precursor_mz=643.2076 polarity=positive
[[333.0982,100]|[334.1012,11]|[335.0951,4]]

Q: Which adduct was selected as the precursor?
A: [2M+Na]+
Q: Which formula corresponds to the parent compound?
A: C15H19ClN2O3
Q: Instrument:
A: Bruker timsTOF Pro 2
Q: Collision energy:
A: 20 eV
Q: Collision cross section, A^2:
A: 244.0
